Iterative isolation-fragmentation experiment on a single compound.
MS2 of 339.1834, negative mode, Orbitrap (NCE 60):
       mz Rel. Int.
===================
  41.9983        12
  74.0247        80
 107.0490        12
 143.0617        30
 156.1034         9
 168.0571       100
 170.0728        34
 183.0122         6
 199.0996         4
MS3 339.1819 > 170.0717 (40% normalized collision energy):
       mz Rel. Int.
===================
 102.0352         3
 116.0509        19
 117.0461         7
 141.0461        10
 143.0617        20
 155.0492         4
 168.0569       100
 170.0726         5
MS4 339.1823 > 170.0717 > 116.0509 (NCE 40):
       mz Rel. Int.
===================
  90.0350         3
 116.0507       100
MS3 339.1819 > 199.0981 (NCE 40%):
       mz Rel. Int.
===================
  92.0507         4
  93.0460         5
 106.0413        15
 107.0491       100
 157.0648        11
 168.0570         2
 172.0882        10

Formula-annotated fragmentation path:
C19H23N4O2- -(C9H15NO2)-> C10H8N3- -(C2H2N2)-> C8H6N-
C19H23N4O2- -(C8H12O2)-> C11H11N4-
Q: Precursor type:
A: [M-H]-
Q: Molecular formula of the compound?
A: C19H24N4O2
Q: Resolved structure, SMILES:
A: O=C(COC1CCCCC1)N1CCc2[nH]cnc2C1c1cccnc1
